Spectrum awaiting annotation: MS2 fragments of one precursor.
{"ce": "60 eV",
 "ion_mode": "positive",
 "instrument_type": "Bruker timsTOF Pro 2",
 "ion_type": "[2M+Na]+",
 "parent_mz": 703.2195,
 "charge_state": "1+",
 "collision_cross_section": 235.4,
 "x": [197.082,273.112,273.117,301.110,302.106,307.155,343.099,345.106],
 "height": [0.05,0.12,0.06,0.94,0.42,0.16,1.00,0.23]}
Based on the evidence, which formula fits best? C15H15F3N4O2. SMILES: Cn1ncc(NC(=O)N2CCOc3cccc(F)c3C2)c1C(F)F.
